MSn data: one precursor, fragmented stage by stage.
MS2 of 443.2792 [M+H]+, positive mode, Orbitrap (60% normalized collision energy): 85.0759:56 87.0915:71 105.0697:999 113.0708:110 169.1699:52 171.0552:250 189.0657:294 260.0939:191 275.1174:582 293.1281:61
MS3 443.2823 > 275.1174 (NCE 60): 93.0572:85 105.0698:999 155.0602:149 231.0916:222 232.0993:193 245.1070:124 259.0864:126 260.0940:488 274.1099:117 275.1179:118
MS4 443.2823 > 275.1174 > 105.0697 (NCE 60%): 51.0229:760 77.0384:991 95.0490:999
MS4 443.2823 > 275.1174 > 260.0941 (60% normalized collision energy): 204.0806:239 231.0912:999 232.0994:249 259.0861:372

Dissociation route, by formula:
C28H35N4O+ -(C10H20N2)-> C18H15N2O+ -(C10H6N2O)-> C8H9+
C28H35N4O+ -(C10H20N2)-> C18H15N2O+ -(CH3)-> C17H12N2O+
Formula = C28H34N4O
Smiles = Cc1ccc(Cn2cc(-c3ccncc3)cc2C(=O)N2CCN(C3CCCCC3)CC2)cc1
Name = 1-CYCLOHEXYL-4-{1-[(4-METHYLPHENYL)METHYL]-4-(PYRIDIN-4-YL)-1H-PYRROLE-2-CARBONYL}PIPERAZINE
